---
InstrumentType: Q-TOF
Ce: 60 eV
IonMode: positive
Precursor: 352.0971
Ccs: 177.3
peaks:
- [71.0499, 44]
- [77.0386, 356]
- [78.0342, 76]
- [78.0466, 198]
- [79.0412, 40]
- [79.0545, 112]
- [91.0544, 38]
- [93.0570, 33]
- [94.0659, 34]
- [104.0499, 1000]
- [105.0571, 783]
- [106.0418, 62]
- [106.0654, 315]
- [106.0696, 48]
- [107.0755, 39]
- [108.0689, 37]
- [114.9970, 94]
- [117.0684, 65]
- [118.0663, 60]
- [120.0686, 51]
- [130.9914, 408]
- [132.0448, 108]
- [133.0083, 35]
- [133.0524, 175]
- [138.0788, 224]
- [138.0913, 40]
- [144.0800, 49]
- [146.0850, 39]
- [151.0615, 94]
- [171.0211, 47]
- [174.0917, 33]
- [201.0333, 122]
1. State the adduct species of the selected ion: [M+H]+
2. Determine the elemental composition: C15H17N3O5S
3. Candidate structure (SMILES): O=C(O)c1cc(NS(=O)(=O)c2cnn(C3CCOC3)c2)ccc1C
